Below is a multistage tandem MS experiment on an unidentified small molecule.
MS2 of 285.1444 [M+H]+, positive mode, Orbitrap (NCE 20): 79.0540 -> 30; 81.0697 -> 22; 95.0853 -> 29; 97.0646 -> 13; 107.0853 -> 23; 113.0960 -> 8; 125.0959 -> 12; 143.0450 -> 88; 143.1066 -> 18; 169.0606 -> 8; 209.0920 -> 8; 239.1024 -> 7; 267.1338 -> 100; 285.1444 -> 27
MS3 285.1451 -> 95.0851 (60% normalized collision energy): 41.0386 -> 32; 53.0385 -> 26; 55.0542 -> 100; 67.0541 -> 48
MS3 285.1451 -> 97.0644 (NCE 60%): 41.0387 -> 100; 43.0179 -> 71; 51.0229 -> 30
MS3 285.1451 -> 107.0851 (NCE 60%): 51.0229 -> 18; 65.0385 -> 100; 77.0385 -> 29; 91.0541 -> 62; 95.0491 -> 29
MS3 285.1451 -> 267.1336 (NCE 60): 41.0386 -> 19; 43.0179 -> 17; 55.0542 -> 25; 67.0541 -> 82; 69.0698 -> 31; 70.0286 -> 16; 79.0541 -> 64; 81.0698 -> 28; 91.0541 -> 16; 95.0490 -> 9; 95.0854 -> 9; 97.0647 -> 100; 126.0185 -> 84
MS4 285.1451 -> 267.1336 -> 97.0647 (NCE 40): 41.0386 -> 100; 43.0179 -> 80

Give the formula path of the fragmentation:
C13H21N2O5+ -(C6H10N2O5)-> C7H11+
C13H21N2O5+ -(C7H12N2O4)-> C6H9O+
C13H21N2O5+ -(C5H10N2O5)-> C8H11+
C13H21N2O5+ -(H2O)-> C13H19N2O4+ -(C7H10N2O3)-> C6H9O+
1. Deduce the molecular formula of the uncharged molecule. C13H20N2O5
2. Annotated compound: N-[3-hydroxy-1-(oxan-4-yl)propyl]-3-methoxy-1,2-oxazole-5-carboxamide
3. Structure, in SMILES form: COc1cc(C(=O)NC(CCO)C2CCOCC2)on1
